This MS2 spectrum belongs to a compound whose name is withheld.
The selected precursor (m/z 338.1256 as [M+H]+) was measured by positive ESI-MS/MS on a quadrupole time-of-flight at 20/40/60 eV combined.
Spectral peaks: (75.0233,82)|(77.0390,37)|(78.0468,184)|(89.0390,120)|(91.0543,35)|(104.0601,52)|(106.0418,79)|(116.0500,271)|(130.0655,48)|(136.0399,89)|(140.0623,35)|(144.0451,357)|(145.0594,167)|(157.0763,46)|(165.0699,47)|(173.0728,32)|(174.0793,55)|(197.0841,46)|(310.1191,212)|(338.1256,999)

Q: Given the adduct [M+H]+, what is the neutral mass? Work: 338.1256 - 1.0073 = 337.1183 Da.
Entry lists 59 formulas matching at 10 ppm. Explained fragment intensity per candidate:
C14H16FN5O4 -0.9 ppm, 87%
C17H15N5O3 +2.5 ppm, 96%
C11H16N9O2P +5.5 ppm, 97%
Result: C17H15N5O3 (+2.5 ppm, RDBE 13). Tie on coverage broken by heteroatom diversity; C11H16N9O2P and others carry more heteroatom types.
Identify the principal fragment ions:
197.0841 C11H9N4+, loss of C6H7NO3
144.0451 C9H6NO+, loss of C8H10N4O2
136.0399 C7H6NO2+, loss of C10H10N4O
130.0655 C9H8N+, loss of C8H8N4O3
116.0500 C8H6N+, loss of C9H10N4O3
89.0390 C7H5+, loss of C10H11N5O3
78.0468 C6H6+, loss of C11H10N5O3
77.0390 C6H5+, loss of C11H11N5O3; phenyl
75.0233 C6H3+, loss of C11H13N5O3
Substructures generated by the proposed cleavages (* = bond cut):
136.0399 *Cc1ccc([N+](=O)[O-])cc1
116.0500 *c1ccc(CN(*)C)cc1
89.0390 *Cc1ccc(*)cc1
We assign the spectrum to N-methyl-N-[(4-nitrophenyl)methyl]-3-(1H-1,2,3-triazol-1-yl)benzamide, formula C17H15N5O3, SMILES CN(Cc1ccc([N+](=O)[O-])cc1)C(=O)c1cccc(-n2ccnn2)c1.
